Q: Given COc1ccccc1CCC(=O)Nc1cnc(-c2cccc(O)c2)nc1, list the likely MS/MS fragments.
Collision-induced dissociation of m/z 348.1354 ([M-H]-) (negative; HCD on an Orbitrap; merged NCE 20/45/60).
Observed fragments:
41.9981 3 CNO-
118.0293 4
159.0556 6
171.0557 2 C10H7N2O-
186.0665 31 C10H8N3O-
187.0505 3
226.0615 5 C12H8N3O2-
288.1137 3 C18H14N3O-
316.1086 7 C19H14N3O2-
348.1347 100 C20H18N3O3-
